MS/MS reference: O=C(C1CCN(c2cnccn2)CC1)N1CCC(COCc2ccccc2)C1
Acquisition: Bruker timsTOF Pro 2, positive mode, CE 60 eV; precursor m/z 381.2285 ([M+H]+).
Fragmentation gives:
strong (>30%): 134.072 108.056 91.055
medium (5-30%): 172.088 162.103 160.088 81.045 79.030
